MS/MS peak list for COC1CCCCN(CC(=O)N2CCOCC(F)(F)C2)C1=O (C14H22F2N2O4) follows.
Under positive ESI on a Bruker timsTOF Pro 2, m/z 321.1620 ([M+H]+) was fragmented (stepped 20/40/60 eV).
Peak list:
184.0969:100
128.1076:70
156.1036:52
98.0945:11
96.0794:9
